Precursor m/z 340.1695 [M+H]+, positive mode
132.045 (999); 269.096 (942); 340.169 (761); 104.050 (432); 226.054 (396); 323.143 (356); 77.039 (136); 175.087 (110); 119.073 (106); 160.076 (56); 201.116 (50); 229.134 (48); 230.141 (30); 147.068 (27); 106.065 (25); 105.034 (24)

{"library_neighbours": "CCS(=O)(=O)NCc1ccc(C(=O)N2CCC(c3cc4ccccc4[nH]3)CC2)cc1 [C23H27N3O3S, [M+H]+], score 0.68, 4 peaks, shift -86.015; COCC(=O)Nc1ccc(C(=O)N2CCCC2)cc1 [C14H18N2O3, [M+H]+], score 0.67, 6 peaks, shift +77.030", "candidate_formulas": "C16H22F5NO (+0.2 ppm), C16H25N3O3S (+1.7 ppm), C14H30NO4PS (-3.2 ppm), C12H25N3O8 (-5.7 ppm), C12H21N9OS (+9.6 ppm); 41 CHNOPSFCl formulas within 10 ppm", "formula": "C16H25N3O3S", "precursor_ion": "C16H26N3O3S+", "diagnostic_ions": "77.039 = phenyl", "smiles": "CCS(=O)(=O)NCc1ccc(C(=O)N2CCNC(C)(C)C2)cc1", "instrument": "Bruker timsTOF Pro 2", "collision_energy": "stepped 20/40/60 eV", "ccs": "184.2"}
